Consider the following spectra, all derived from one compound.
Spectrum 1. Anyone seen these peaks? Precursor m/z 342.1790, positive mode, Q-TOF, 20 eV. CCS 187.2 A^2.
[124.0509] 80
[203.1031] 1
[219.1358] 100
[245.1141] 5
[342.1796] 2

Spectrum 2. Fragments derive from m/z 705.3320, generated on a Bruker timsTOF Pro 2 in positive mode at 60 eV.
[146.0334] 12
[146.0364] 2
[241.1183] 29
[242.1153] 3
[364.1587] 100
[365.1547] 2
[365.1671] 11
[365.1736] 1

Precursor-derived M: 341.1717 from 342.1790 as [M+H]+, 341.1714 from 705.3320 as [2M+Na]+.
Formula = C15H19N9O
Fragments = from the [2M+Na]+ precursor, 364.1587 C15H19N9NaO+, 241.1183 C10H14N6Na+, 146.0334 C5H5N3NaO+
Smiles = Cc1nc2cncc(N3CCN(C(=O)Nc4ccn(C)n4)CC3)n2n1
